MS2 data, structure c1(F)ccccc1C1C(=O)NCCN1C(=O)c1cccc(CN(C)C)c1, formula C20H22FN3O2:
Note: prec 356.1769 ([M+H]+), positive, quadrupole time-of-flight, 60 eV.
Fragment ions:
65.0387|7
91.0546|100 [C7H7+]
119.0496|41 [C8H7O+]
123.0240|3
160.0763|5
165.0705|71 [C10H10FO+]
170.0533|13
183.0606|17
184.0677|8
185.0749|4
193.0645|3
213.0710|6
220.0753|6 [C15H10NO+]
Ion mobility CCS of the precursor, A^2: 178.7
